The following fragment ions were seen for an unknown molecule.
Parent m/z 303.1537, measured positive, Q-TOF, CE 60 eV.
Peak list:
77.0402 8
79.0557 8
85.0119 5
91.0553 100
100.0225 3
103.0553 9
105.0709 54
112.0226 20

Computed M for [M+H]+: 303.1537 - 1.0073 = 302.1464
formula_candidates=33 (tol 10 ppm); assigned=C17H22N2OS; error=+3.8 ppm; rdbe=8
Annotated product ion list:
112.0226 C5H6NS+, loss of C12H17NO
103.0553 C8H7+, loss of C9H16N2OS
100.0225 C4H6NS+, loss of C13H17NO
91.0553 C7H7+, loss of C10H16N2OS; benzyl/tropylium
79.0557 C6H7+, loss of C11H16N2OS
77.0402 C6H5+, loss of C11H18N2OS; phenyl
For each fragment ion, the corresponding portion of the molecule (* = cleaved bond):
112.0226 *CCc1cscn1
100.0225 *Cc1cscn1
91.0553 *C(*)c1ccccc1
79.0557 *c1ccccc1
Solution: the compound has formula C17H22N2OS and SMILES CCC(C)C(C(=O)NCCc1cscn1)c1ccccc1.
Stereochemistry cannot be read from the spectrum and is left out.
